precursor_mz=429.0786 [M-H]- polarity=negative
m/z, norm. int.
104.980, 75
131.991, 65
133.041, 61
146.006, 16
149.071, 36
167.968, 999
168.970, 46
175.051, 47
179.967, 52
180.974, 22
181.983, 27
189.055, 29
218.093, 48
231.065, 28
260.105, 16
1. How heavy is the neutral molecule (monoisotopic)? 430.0866
2. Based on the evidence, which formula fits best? C20H19ClN4O3S
3. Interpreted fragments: 167.968 C7H3ClNS-; 133.041 C7H5N2O-; 131.991 C7H2NS-
4. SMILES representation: C(=O)(CN(CC)C(=O)c1cc2c(Cl)cncc2s1)Nc1ccc(NC(C)=O)cc1
5. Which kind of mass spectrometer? Bruker timsTOF Pro 2
6. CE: 60 eV
7. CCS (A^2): 205.4
